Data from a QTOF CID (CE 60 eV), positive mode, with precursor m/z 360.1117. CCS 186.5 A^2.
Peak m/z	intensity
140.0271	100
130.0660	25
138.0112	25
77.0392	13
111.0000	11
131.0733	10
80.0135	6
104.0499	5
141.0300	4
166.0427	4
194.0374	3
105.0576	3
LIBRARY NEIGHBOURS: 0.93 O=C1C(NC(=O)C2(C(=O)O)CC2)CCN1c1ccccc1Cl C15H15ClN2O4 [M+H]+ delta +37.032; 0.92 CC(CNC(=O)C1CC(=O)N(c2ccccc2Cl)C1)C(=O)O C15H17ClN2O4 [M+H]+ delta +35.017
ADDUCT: [M+H]+
FORMULA: C18H18ClN3O3
FRAGMENTS: 140.0271 C7H7ClN+, 138.0112 C7H5ClN+, 130.0660 C9H8N+
DIAGNOSTIC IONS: 77.0392 = phenyl
RDBE: 11
SMILES: c1(N2CCC(NC(=O)c3onc4c3CCCC4)C2=O)ccccc1Cl
